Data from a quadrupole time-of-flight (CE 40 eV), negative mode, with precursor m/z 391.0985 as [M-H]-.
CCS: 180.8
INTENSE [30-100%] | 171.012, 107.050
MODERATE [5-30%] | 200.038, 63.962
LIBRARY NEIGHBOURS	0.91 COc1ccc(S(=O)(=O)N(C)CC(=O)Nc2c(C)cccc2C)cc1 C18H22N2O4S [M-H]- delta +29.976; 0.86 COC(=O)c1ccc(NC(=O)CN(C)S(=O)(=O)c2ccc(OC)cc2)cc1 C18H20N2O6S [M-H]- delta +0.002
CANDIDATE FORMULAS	C10H20Cl2F2N8O2 (+0.9 ppm), C18H20N2O6S (+4.0 ppm), C15H24N2O6S2 (-4.6 ppm), C10H23F2N6O2PS2 (+7.2 ppm); 177 CHNOPSFCl formulas within 10 ppm
FORMULA	C18H20N2O6S
FRAGMENTS	200.038 C8H10NO3S-, 171.012 C7H7O3S-, 107.050 C7H7O-, 63.962 O2S-
SMILES	COC(=O)c1ccccc1NC(=O)CN(C)S(=O)(=O)c1ccc(OC)cc1
